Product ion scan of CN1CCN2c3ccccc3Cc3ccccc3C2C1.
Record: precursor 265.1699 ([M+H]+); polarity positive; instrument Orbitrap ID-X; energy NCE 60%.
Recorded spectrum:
m_z:42.0337 | h:0.08 | ion:C2H4N+
m_z:58.0649 | h:1.00 | ion:C3H8N+
m_z:70.0648 | h:0.13 | ion:C4H8N+
m_z:91.0539 | h:0.37 | ion:C7H7+
m_z:106.0648 | h:0.09 | ion:C7H8N+
m_z:115.0539 | h:0.13 | ion:C9H7+
m_z:117.0696 | h:0.09 | ion:C9H9+
m_z:118.0648 | h:0.22 | ion:C8H8N+
m_z:120.0805 | h:0.09 | ion:C8H10N+
m_z:130.0649 | h:0.09 | ion:C9H8N+
m_z:193.0884 | h:0.21 | ion:C14H11N+
m_z:208.1119 | h:0.17 | ion:C15H14N+
